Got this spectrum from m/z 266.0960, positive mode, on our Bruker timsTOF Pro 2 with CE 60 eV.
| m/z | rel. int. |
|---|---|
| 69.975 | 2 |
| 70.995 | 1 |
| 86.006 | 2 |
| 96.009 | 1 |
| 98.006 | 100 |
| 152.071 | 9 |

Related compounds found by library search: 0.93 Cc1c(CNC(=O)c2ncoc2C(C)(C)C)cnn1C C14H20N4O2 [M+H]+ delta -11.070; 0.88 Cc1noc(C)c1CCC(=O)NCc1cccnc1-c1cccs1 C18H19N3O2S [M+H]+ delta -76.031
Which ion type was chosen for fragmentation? [M+H]+
What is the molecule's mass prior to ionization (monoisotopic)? 265.0885
Deduce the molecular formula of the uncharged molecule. C12H15N3O2S
What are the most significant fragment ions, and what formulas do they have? 152.071 C8H10NO2+, 98.006 C4H4NS+
Suggested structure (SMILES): CC(C)(C)c1cc(C(=O)NCc2nccs2)no1
Compound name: 5-tert-butyl-N-[(1,3-thiazol-2-yl)methyl]-1,2-oxazole-3-carboxamide
